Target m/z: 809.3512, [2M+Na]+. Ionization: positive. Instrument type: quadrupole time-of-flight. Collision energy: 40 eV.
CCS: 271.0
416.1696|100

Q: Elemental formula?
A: C21H23N5O3
